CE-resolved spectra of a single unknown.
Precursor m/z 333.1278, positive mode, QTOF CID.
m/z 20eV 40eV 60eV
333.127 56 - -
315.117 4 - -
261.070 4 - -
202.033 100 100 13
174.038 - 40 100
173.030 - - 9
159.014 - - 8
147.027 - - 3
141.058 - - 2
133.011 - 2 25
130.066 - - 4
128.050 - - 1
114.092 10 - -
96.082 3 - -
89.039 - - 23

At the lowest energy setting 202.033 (C11H8NOS+) is the base peak; at the highest, 174.038 (C10H8NS+) is.
1. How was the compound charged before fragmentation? [M+H]+
2. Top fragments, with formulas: 202.033 C11H8NOS+; 174.038 C10H8NS+; 114.092 C6H12NO+; 89.039 C7H5+
3. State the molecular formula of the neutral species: C17H20N2O3S
4. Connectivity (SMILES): Cc1nc(-c2ccc(C(=O)N3CC(O)CC3(C)CO)cc2)cs1
